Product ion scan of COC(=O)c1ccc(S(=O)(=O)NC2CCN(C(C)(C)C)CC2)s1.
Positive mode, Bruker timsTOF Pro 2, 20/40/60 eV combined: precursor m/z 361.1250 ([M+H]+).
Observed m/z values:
strong (>30%) at m/z 84.081 [C5H10N+], 305.063 [C11H17N2O4S2+], 361.125 [C15H25N2O4S2+].
medium (5-30%) at m/z 307.060.
Collision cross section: 182.9
